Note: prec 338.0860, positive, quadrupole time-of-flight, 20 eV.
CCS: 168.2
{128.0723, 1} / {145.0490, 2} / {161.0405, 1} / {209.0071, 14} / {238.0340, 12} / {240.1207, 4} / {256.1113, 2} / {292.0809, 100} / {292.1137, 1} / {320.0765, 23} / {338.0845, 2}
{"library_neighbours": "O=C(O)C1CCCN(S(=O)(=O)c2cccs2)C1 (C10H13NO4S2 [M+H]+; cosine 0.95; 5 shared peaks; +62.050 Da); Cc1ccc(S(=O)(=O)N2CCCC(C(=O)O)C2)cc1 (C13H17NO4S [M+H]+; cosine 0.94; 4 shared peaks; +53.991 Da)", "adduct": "[M+H]+", "formula": "C16H16FNO4S", "fragments": "320.0765 C16H15FNO3S+, 292.0809 C15H15FNO2S+, 209.0071 C10H6FO2S+", "smiles": "O=C(O)C1CCCN(S(=O)(=O)c2ccc3ccccc3c2F)C1", "name": "1-[(1-fluoronaphthalen-2-yl)sulfonyl]piperidine-3-carboxylic acid"}
